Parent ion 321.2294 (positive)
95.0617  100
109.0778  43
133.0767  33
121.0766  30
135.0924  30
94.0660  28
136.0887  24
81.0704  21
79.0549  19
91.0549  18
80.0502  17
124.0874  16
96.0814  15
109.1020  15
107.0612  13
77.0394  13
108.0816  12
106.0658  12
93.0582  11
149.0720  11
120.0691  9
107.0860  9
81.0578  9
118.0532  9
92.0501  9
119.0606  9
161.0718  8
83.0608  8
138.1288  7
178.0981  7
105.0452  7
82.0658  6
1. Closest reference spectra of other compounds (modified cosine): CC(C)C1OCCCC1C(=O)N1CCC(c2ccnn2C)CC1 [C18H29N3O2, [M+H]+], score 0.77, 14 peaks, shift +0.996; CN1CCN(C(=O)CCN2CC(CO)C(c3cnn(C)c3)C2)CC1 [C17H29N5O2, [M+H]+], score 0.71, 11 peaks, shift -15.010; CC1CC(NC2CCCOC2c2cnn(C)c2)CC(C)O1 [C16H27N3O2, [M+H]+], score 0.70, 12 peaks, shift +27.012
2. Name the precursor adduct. [M+H]+
3. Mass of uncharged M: 320.2212
4. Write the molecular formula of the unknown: C17H28N4O2
5. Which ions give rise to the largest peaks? 133.0767 C8H9N2+, 109.0778 C6H9N2+, 95.0617 C5H7N2+
6. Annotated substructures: amide; alcohol; tertiary amine; pyrrolidine; pyrazole
7. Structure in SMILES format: CC1CCC(O)(CN2CC(C(N)=O)C(c3cnn(C)c3)C2)CC1
8. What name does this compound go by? (3R,4S)-1-[(1-hydroxy-4-methylcyclohexyl)methyl]-4-(1-methyl-1H-pyrazol-4-yl)pyrrolidine-3-carboxamide
9. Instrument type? Bruker timsTOF Pro 2
10. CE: 60 eV
11. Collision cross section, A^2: 181.5
